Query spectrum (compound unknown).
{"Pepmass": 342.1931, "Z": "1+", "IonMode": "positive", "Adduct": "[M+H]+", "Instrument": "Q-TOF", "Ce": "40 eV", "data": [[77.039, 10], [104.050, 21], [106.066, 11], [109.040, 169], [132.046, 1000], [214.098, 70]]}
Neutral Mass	341.1852
Precursor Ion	C18H24N5O2+
Fragments	214.098 C12H12N3O+; 132.046 C8H6NO+; 109.040 C5H5N2O+
Formula	C18H23N5O2
Rdbe	10
Groups	amide; tertiary amine; benzene ring; piperazine; pyrazole
Smiles	c1ccc(NC(=O)c2cnn(C)c2)cc1CN1CCN(C(C)=O)CC1
